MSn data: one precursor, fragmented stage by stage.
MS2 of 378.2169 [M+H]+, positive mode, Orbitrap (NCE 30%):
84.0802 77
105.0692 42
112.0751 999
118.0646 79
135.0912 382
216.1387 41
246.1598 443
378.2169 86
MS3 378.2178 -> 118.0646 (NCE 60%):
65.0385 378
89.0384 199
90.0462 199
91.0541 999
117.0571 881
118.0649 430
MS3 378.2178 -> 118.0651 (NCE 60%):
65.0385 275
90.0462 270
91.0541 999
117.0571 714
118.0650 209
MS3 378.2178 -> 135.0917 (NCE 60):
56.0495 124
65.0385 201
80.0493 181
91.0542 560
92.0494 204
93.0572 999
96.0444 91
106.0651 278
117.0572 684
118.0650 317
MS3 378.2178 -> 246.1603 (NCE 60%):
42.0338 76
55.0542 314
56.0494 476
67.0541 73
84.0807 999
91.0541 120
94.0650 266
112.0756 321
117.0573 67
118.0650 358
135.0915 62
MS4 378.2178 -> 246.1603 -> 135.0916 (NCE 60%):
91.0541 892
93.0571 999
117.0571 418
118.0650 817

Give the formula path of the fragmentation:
C23H28N3O2+ -(C15H20N2O2)-> C8H8N+
C23H28N3O2+ -(C15H20N2O2)-> C8H8N+
C23H28N3O2+ -(C15H17NO2)-> C8H11N2+
C23H28N3O2+ -(C9H8O)-> C14H20N3O+ -(C6H9NO)-> C8H11N2+
1. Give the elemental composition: C23H27N3O2
2. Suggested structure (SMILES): O=C(NC1CC1c1cccnc1)C1CCN(C(=O)CCc2ccccc2)CC1
